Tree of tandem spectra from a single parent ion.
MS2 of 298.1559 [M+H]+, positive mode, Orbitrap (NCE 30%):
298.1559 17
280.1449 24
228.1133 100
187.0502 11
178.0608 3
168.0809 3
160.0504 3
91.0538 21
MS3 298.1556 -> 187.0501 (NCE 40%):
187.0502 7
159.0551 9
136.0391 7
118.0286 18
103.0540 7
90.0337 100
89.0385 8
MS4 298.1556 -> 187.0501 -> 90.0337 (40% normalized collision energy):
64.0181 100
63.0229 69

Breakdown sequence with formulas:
C17H20N3O2+ -(C7H13N)-> C10H7N2O2+ -(C4H3NO2)-> C6H4N+
Molecular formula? C17H19N3O2
Any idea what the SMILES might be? CC(C)C(=O)Nc1cc(C(=O)NCc2ccccc2)ccn1
